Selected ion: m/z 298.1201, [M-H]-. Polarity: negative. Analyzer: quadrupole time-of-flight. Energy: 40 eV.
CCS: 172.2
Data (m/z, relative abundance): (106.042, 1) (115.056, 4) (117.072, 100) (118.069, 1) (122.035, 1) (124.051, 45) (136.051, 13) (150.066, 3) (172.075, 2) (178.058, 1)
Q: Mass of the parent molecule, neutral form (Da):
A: 299.1270
Q: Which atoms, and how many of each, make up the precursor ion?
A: C16H16N3O3-
Q: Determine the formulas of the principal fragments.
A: 136.051 C6H6N3O-, 124.051 C5H6N3O-, 117.072 C9H9-
Q: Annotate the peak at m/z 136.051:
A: C6H6N3O-
Q: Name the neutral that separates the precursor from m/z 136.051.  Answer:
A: C10H10O2
Q: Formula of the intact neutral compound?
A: C16H17N3O3
Q: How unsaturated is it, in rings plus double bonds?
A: 10
Q: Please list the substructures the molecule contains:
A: carboxylic acid, amide, benzene ring, pyrrolidine, pyrazole
Q: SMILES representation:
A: Cc1cc(C(=O)N2CC(C(=O)O)C(c3ccccc3)C2)n[nH]1
